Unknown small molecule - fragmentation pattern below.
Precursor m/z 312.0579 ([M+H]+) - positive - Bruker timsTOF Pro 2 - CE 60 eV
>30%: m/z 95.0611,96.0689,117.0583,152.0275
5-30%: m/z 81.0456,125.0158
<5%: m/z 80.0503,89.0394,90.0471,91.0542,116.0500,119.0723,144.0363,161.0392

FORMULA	C13H14ClN3O2S
SMILES	Cc1n[nH]c(C)c1S(=O)(=O)N1CCc2cc(Cl)ccc21
